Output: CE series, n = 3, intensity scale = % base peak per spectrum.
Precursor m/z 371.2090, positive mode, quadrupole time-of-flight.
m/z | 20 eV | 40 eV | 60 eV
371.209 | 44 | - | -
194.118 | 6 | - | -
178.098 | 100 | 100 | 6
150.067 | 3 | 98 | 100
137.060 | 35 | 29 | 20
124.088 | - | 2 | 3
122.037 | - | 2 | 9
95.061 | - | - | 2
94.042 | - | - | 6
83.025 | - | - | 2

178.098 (C9H12N3O+) rules the low-energy spectrum, and 150.067 (C7H8N3O+) rules the high-energy one.
{"adduct": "[M+H]+", "fragments": "178.098 C9H12N3O+; 150.067 C7H8N3O+; 137.060 C8H9O2+", "formula": "C20H26N4O3", "smiles": "COc1cc(CN(C(=O)Nc2cc(C3CCC3)nn2C)C2CC2)ccc1O", "name": "3-(3-cyclobutyl-1-methyl-1H-pyrazol-5-yl)-1-cyclopropyl-1-[(4-hydroxy-3-methoxyphenyl)methyl]urea"}
